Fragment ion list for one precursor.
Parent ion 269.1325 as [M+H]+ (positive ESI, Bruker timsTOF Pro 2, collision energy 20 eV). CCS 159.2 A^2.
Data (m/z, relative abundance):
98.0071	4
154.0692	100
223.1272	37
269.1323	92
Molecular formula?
C13H20N2O2S
Structure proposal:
CC(C)(C)c1nc(CN2CCCC2C(=O)O)cs1
